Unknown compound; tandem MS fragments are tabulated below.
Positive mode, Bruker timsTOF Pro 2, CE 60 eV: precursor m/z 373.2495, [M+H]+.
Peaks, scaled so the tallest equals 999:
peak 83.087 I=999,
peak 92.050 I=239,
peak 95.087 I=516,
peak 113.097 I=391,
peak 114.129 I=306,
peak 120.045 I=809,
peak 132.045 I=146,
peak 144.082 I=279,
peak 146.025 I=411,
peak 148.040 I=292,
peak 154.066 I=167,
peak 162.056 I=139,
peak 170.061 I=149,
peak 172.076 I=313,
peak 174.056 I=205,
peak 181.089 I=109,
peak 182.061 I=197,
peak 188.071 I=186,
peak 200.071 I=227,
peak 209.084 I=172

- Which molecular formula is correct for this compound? C22H32N2O3
- Exam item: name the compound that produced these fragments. (2R,3R)-N-{2-[cyclohexyl(methyl)carbamoyl]phenyl}-3-(propan-2-yl)oxolane-2-carboxamide
- Deduced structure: CC(C)C1CCOC1C(=O)Nc1ccccc1C(=O)N(C)C1CCCCC1
